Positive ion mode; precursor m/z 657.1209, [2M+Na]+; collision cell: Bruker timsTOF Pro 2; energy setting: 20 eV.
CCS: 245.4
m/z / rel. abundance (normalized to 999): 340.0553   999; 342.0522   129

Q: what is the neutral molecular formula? C15H15N3OS2
